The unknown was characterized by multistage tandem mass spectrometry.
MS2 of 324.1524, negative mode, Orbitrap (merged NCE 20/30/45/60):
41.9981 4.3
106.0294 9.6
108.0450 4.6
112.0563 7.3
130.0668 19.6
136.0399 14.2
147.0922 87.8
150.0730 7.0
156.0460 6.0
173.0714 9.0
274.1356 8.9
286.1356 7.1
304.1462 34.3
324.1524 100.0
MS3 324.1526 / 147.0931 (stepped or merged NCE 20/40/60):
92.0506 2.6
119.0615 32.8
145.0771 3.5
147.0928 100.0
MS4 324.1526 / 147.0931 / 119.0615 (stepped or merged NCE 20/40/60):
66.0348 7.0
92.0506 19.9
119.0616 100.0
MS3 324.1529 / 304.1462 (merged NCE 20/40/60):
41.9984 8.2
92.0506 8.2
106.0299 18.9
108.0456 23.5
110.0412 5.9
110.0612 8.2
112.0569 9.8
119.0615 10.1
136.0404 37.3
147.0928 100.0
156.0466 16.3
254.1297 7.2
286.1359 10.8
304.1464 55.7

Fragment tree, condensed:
C16H20F2N3O2-, minus C7H9F2NO2 gives C9H11N2-, minus C2H4 gives C7H7N2-
C16H20F2N3O2-, minus FH gives C16H19FN3O2-
- Adduct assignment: [M-H]-
- What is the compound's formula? C16H21F2N3O2
- Output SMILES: O=C(Nc1cnc2c(c1)CCCC2)N1CCC(F)(F)C(CO)C1
